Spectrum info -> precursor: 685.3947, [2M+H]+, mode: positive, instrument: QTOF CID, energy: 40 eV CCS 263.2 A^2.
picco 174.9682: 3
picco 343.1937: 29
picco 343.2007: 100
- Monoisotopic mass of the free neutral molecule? 342.1943
- Best-fit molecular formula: C20H26N2O3
